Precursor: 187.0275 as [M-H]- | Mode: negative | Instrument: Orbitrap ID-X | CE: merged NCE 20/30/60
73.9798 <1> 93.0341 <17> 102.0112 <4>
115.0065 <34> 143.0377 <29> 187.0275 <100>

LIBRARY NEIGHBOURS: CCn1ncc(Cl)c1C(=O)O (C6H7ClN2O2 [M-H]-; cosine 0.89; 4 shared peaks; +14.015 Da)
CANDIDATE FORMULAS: C5H5FN4O3 (+1.1 ppm), C6H9N2O3P (-1.6 ppm), C7H9ClN2O2 (-2.5 ppm)
FORMULA: C7H9ClN2O2
PRECURSOR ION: C7H8ClN2O2-
FRAGMENTS: 143.0377 C6H8ClN2-; 115.0065 C4H4ClN2-
SMILES: Cc1nn(C(C)C(=O)O)cc1Cl
